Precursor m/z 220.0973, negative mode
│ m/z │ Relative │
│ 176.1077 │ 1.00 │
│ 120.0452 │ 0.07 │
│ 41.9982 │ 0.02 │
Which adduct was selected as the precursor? [M-H]-. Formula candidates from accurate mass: C7H16ClN5O (+1.1 ppm), C10H17F2NS (-1.8 ppm), C6H16N5O2P (+1.9 ppm), C12H15NO3 (-2.8 ppm). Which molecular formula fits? C12H15NO3. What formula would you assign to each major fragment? 176.1077 C11H14NO-; 120.0452 C7H6NO-. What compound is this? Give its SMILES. CC(C)(C)NC(=O)c1ccccc1C(=O)O. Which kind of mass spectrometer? Orbitrap ID-X. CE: 30% (normalized).
